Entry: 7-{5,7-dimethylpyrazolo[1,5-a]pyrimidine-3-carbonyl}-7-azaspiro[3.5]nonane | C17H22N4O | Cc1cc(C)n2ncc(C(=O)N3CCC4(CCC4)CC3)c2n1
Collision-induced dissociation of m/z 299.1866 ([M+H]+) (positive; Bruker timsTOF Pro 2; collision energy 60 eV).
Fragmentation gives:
78.0352	95	C5H4N+
92.0509	74	C6H6N+
105.0456	40
107.0614	51
119.0613	157
130.0407	32	C7H4N3+
131.0487	48
146.0721	332	C8H8N3+
174.0668	999	C9H8N3O+
CCS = 171.6
